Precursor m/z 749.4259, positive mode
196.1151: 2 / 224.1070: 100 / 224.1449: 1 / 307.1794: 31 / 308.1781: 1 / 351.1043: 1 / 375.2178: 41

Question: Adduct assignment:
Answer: [2M+H]+
Question: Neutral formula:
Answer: C23H26N4O
Question: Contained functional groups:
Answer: amide, benzene ring, pyridine, piperidine, imidazole
Question: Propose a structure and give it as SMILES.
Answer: N1(C(=O)c2cc(C3CC3)nc3c(C)cc(C)cc23)CCCC(n2ccnc2)C1
Question: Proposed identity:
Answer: 2-cyclopropyl-4-[3-(1H-imidazol-1-yl)piperidine-1-carbonyl]-6,8-dimethylquinoline
Question: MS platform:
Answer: Bruker timsTOF Pro 2
Question: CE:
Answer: 60 eV
Question: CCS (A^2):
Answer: 272.0
